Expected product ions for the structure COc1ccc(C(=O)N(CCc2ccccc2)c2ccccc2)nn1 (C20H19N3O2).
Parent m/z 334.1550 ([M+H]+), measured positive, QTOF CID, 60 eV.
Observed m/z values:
105.0705 : 100% C8H9+; 103.0548 : 55% C8H7+; 77.0387 : 54% C6H5+; 79.0548 : 46% C6H7+; 109.0401 : 38% C5H5N2O+;
81.0450 : 30% C4H5N2+; 82.0290 : 19%; 94.0167 : 15% C4H2N2O+; 83.0243 : 11%; 137.0350 : 6% C6H5N2O2+;
94.0055 : 5%; 106.0650 : 5% C7H8N+; 91.0547 : 3% C7H7+; 92.0498 : 3% C6H6N+; 93.0086 : 2% C4HN2O+
